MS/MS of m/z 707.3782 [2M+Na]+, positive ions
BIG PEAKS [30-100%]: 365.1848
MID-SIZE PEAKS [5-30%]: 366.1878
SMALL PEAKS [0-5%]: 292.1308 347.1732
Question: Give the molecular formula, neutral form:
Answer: C20H26N2O3
Question: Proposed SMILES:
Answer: CNC(=O)CC1(O)CCCN(Cc2ccc3cc(OC)ccc3c2)C1
Question: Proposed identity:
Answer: 2-{3-hydroxy-1-[(6-methoxynaphthalen-2-yl)methyl]piperidin-3-yl}-N-methylacetamide
Question: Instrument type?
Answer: Bruker timsTOF Pro 2
Question: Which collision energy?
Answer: stepped 20/40/60 eV
Question: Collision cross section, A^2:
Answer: 254.8
